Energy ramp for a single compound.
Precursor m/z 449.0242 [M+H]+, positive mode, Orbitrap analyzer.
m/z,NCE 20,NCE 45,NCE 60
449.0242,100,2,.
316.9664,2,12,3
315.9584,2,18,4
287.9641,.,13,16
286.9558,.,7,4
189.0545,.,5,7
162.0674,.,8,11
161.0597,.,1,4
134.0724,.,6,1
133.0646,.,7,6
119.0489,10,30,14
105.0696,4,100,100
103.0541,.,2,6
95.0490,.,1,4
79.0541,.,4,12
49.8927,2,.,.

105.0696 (C8H9+) becomes the base peak at high energy, while 449.0242 (C20H18IO4+) holds that role at low energy.
Give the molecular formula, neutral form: C20H17IO4
Deduced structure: Cc1ccc(C(=O)COc2ccc3c(C)c(C)c(=O)oc3c2I)cc1
